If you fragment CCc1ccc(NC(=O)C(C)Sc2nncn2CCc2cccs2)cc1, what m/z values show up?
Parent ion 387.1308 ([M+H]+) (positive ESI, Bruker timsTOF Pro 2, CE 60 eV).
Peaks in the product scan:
m/z  height [%]  label
67.055  10.3
77.039  25.1  C6H5+
85.011  3.2  C4H5S+
103.055  3.9  C8H7+
105.070  3.5  C8H9+
106.067  5.5  C7H8N+
111.027  100.0  C6H7S+
113.023  5.0
118.066  7.9  C8H8N+
119.074  14.4  C8H9N+
120.081  21.1  C8H10N+
132.081  2.5  C9H10N+
133.089  4.0  C9H11N+
147.068  3.5
148.076  3.4  C9H10NO+
148.113  17.0  C10H14N+
